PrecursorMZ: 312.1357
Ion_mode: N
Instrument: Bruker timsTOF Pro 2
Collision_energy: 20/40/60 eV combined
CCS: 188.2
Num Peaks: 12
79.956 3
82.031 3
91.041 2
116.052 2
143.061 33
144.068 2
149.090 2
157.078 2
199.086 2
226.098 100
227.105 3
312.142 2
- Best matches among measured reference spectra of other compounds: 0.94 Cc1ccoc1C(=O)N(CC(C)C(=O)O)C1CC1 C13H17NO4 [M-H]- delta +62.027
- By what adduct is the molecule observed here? [M-H]-
- Candidate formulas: C17H19N3O3 (+1.1 ppm), C11H21F2N3O5 (-6.2 ppm), C9H24ClN7OS (-7.0 ppm); 35 CHNOPSFCl formulas within 10 ppm
- Identify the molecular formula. C17H19N3O3
- Give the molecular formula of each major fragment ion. 226.098 C13H12N3O-; 143.061 C9H7N2-
- Elucidated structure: CC(CN(C(=O)c1ccc(-n2cccn2)cc1)C1CC1)C(=O)O
- Title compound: 3-{N-cyclopropyl-1-[4-(1H-pyrazol-1-yl)phenyl]formamido}-2-methylpropanoic acid
